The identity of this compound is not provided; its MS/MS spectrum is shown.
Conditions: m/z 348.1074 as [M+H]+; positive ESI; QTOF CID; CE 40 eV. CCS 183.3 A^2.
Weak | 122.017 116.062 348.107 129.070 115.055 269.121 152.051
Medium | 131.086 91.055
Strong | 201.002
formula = C18H18FNO3S
rdbe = 10
groups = amide, benzene ring, pyrrolidine, aryl fluoride
smiles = CS(=O)(=O)c1ccc(F)c(C(=O)N2CCC(c3ccccc3)C2)c1
name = 1-(2-fluoro-5-methanesulfonylbenzoyl)-3-phenylpyrrolidine
